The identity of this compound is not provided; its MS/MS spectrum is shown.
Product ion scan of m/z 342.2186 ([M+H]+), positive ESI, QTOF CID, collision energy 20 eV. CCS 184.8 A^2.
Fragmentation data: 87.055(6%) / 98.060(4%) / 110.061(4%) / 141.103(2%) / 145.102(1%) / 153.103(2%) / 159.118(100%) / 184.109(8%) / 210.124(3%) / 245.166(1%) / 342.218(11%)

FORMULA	C20H27N3O2
SMILES	o1nc(C)c(CN(C)C(=O)NC(C)c2ccc3c(c2)CCCC3)c1C
NAME	3-[(3,5-dimethyl-1,2-oxazol-4-yl)methyl]-3-methyl-1-[1-(5,6,7,8-tetrahydronaphthalen-2-yl)ethyl]urea
